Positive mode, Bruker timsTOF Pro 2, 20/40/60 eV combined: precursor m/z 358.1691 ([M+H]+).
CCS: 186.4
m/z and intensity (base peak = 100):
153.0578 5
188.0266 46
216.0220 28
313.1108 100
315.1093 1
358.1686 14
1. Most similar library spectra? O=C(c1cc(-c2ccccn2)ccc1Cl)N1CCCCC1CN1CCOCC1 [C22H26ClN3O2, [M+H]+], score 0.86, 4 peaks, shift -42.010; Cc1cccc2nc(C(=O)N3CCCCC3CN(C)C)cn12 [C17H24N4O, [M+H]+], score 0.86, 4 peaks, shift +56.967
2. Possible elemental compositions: C17H25ClFN3O2 (-0.3 ppm), C20H24ClN3O (+2.9 ppm), C10H22ClF2N9O (+4.0 ppm), C16H30Cl2FNO2 (-5.4 ppm), C16H28N3O2PS (-6.1 ppm); 53 CHNOPSFCl formulas within 10 ppm
3. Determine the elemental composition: C20H24ClN3O
4. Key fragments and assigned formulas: 313.1108 C18H18ClN2O+; 216.0220 C12H7ClNO+; 188.0266 C11H7ClN+; 153.0578 C11H7N+
5. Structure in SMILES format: CN(C)CC1CCCCN1C(=O)c1cc(-c2ccccn2)ccc1Cl
